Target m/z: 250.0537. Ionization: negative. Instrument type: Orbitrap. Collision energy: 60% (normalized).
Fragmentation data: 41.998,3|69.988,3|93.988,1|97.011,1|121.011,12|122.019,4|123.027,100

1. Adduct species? [M-H]-
2. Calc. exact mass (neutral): 251.0616
3. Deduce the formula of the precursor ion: C12H12NO3S-
4. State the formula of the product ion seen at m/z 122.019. C7H6S-
5. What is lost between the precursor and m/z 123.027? C5H5NO3
6. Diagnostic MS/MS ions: 41.998 = cyanate
7. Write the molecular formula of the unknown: C12H13NO3S
8. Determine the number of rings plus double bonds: 7
9. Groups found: carboxylic acid; amide; thiophene
10. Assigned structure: O=C(NC1(C(=O)O)CC1)c1cc2c(s1)CCC2
